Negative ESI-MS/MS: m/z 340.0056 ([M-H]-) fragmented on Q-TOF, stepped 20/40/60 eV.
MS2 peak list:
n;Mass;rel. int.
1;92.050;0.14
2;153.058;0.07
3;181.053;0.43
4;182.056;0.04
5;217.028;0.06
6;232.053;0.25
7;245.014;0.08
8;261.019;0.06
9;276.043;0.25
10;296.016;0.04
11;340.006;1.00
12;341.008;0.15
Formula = C14H12ClNO5S
Rdbe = 9
Smiles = COc1cc(S(=O)(=O)Nc2ccccc2)c(Cl)cc1C(=O)O
